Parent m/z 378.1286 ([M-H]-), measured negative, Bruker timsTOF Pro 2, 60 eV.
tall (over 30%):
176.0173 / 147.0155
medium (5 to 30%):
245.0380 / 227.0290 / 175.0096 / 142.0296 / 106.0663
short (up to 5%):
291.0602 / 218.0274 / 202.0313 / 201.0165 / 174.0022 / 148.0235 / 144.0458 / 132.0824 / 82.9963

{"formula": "C21H21N3O2S", "groups": "amide; aniline nitrogen; benzene ring; pyridine; piperazine; thiophene", "smiles": "Cc1cccc(N2CCN(C(=O)c3ccc(-c4cccs4)[nH]c3=O)CC2)c1"}
